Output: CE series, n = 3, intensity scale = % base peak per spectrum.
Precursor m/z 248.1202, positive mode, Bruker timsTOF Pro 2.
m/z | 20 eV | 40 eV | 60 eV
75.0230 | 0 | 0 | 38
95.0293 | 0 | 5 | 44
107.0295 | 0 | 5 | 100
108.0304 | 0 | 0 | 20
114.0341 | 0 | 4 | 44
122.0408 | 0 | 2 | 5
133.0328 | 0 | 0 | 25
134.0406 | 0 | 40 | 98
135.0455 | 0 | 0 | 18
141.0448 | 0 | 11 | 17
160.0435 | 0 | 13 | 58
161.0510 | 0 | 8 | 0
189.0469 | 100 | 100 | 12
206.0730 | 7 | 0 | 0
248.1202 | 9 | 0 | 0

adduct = [M+H]+
fragments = 189.0469 C10H6FN2O+; 160.0435 C9H5FN2+; 141.0448 C9H5N2+; 95.0293 C6H4F+; 75.0230 C6H3+
formula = C13H14FN3O
name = 1-(2-fluorophenyl)-N-(propan-2-yl)-1H-pyrazole-3-carboxamide
smiles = CC(C)NC(=O)c1ccn(-c2ccccc2F)n1
